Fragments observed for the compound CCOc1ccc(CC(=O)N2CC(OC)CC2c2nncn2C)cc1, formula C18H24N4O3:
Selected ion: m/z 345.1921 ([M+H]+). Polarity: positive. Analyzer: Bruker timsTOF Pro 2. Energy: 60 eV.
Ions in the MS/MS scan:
(135.0810 6)|(107.0497 100)|(100.0762 21)|(84.0563 65)|(79.0549 3)|(77.0391 9)|(68.0503 18)
CCS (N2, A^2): 181.8
